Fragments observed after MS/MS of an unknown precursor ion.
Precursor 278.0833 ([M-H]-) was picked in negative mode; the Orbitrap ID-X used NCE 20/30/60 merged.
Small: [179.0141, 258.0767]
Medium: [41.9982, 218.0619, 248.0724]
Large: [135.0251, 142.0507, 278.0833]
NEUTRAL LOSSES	FH (hydrogen fluoride) to 258.0767; CH2O (formaldehyde) to 248.0724
FORMULA	C14H14FNO4
SMILES	O=C(NC1(CO)CCOC1)c1cc(F)cc2ccoc12
